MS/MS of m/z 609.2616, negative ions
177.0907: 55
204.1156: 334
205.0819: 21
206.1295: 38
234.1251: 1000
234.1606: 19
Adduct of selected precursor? [2M-H]-
Which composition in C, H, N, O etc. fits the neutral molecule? C13H18F3N3O2
Q: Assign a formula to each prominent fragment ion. 234.1251 C12H16N3O2-; 206.1295 C11H16N3O-
Output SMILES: CCN(CC(O)C(F)(F)F)C(=O)c1cncnc1C(C)C
Instrument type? Bruker timsTOF Pro 2
Collision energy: 40 eV
CCS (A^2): 229.1
